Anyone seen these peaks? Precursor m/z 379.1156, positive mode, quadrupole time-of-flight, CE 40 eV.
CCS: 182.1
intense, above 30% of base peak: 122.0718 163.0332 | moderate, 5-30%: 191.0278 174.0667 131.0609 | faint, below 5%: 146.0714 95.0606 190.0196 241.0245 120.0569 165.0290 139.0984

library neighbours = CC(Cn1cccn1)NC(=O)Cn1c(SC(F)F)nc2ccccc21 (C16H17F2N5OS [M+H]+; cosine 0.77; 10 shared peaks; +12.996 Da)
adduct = [M+H]+
neutral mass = 378.1074
formula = C16H16F2N6OS
groups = amide, thioether, benzene ring, imidazole
smiles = O=C(Cn1c(SC(F)F)nc2ccccc21)NCCNc1cnccn1
name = 2-{2-[(difluoromethyl)sulfanyl]-1H-1,3-benzodiazol-1-yl}-N-{2-[(pyrazin-2-yl)amino]ethyl}acetamide
